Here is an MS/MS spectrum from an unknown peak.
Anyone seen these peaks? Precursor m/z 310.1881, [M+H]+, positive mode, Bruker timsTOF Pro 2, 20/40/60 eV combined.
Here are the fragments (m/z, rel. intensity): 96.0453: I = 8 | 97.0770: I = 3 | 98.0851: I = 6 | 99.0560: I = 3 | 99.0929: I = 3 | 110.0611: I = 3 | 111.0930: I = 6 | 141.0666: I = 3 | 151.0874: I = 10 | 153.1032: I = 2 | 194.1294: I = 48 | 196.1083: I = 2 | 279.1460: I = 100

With [M+H]+ as the ion type, we get M = 310.1881 - 1.0073 = 309.1808.
13 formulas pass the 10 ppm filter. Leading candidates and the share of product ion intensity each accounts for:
C14H23N5O3 +2.4 ppm, 100%
C9H24ClN9O +5.1 ppm, 88%
C9H21F2N9O -9.3 ppm, 94%
Flag: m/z 141.0666 has no C9H21F2N9O-derived formula; C14H23N5O3 gives C6H9N2O2+.
Best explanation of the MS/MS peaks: C14H23N5O3 (+2.4 ppm, RDBE 6).
Explaining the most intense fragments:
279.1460 C13H19N4O3+, loss of methylamine (CH5N)
194.1294 C10H16N3O+, loss of C4H8N2O2
151.0874 C8H11N2O+, loss of C6H13N3O2
111.0930 C6H11N2+, loss of C8H13N3O3
99.0929 C5H11N2+, loss of C9H13N3O3
98.0851 C5H10N2+, loss of C9H14N3O3
96.0453 C5H6NO+, loss of C9H18N4O2
Proposed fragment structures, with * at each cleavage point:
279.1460 *C(=O)NC(=O)CCN1CCN(Cc2cc(C)no2)CC1
194.1294 *CN1CCN(Cc2cc(C)no2)CC1
96.0453 *Cc1cc(C)no1
Solution: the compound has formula C14H23N5O3 and SMILES C(CN1CCN(Cc2cc(C)no2)CC1)C(=O)NC(=O)NC.
